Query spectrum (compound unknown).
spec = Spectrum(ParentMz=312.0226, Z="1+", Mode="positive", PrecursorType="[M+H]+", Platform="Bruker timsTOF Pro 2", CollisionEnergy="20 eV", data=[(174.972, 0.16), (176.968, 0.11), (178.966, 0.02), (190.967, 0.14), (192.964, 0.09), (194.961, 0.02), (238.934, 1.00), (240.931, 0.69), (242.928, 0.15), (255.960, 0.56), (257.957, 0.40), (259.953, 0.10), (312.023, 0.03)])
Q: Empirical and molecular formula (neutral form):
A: C11H15Cl2NO3S
Q: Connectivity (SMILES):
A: COc1cc(Cl)c(S(=O)(=O)NCC(C)C)cc1Cl
